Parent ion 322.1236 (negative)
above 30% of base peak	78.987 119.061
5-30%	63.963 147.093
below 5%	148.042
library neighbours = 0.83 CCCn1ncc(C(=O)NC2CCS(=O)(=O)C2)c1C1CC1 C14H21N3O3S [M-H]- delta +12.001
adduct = [M-H]-
candidate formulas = C15H21N3O3S (+1.6 ppm), C16H14FN7 (+4.3 ppm), C15H18FN3O4 (+8.5 ppm), C11H17N9OS (+9.9 ppm); 42 CHNOPSFCl formulas within 10 ppm
formula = C15H21N3O3S
fragments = 147.093 C9H11N2-, 119.061 C7H7N2-, 78.987 CH3O2S-, 63.963 O2S-
groups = sulfone; urea; pyridine; pyrrolidine
smiles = CS(=O)(=O)C1CCN(C(=O)Nc2ccc(C3CCC3)cn2)C1
name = N-(5-cyclobutylpyridin-2-yl)-3-methanesulfonylpyrrolidine-1-carboxamide
instrument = Bruker timsTOF Pro 2
collision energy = 40 eV
ccs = 183.3
